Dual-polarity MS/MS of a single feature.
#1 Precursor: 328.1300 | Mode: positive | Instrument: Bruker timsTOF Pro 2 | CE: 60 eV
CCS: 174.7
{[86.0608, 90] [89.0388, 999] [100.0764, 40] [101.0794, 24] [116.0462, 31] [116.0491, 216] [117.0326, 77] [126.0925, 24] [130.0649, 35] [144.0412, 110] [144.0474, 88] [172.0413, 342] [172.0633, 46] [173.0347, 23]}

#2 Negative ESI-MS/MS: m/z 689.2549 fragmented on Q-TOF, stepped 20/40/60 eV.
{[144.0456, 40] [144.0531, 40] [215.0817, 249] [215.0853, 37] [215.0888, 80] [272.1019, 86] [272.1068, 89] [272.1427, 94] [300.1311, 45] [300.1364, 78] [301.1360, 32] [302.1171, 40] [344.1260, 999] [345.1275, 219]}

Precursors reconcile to 345.1333 from 328.1300 as [M+H-H2O]+; 345.1311 from 689.2549 as [2M-H]-.
Formula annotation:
C17H19N3O5
Exercise: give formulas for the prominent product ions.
from the [M+H-H2O]+ precursor, 172.0413 C10H6NO2+, 144.0474 C9H6NO+, 116.0491 C8H6N+, 89.0388 C7H5+, 86.0608 C4H8NO+
Elucidated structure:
OC(=O)C(C)N(CCNC(C)=O)C(=O)c1ccc(-c2cnco2)cc1
